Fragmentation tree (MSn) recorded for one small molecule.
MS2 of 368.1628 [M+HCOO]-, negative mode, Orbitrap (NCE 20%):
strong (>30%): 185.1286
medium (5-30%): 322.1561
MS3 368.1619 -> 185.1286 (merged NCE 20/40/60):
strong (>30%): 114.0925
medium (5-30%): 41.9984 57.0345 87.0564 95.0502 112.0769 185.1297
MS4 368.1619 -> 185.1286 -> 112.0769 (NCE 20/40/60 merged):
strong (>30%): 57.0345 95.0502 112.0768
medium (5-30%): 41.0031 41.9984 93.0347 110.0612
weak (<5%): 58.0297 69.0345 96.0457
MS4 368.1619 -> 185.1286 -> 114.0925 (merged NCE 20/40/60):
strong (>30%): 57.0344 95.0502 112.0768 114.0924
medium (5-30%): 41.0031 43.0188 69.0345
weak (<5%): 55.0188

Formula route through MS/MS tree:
C17H23FN3O5- -(C8H6FNO3)-> C9H17N2O2- -(C3H7NO)-> C6H10NO-
C17H23FN3O5- -(C8H6FNO3)-> C9H17N2O2- -(C3H5NO)-> C6H12NO-
What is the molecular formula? C16H22FN3O3
Best-matching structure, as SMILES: CCNC(=O)NC1CCCC(OC(=O)Nc2ccc(F)cc2)C1
